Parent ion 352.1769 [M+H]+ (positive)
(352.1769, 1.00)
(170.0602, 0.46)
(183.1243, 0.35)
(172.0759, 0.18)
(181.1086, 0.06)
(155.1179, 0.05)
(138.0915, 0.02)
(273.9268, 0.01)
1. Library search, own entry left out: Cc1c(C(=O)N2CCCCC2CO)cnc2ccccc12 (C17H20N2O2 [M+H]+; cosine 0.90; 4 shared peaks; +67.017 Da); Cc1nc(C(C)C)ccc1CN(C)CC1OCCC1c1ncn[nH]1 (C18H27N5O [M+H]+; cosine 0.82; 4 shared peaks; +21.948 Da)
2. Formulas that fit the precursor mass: C19H21N5O2 (+0.3 ppm), C13H26ClF4N3O (-1.2 ppm), C13H27Cl2N7 (-2.5 ppm), C18H25NO6 (+4.1 ppm); 21 CHNOPSFCl formulas within 5 ppm
3. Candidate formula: C19H21N5O2
4. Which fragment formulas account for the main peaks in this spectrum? 183.1243 C8H15N4O+; 181.1086 C8H13N4O+; 172.0759 C11H10NO+; 170.0602 C11H8NO+
5. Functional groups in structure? amide; methoxy; benzene ring; pyridine
6. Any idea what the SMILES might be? COCCn1nnc2c1CCN(C(=O)c1cnc3ccccc3c1C)C2
7. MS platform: Orbitrap ID-X
8. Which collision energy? 20% (normalized)
